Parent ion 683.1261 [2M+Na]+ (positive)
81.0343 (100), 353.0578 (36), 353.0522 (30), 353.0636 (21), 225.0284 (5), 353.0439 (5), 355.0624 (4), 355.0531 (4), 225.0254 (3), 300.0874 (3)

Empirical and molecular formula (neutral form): C16H14N2O4S
Which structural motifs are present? ester; methoxy; thioether; benzene ring; furan; pyrimidine
Give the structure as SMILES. COC(=O)c1ccc2c(=O)n(Cc3ccco3)c(SC)nc2c1
Best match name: methyl 3-[(furan-2-yl)methyl]-2-(methylsulfanyl)-4-oxo-3,4-dihydroquinazoline-7-carboxylate
Instrument: Bruker timsTOF Pro 2
CE: 60 eV
CCS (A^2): 231.1
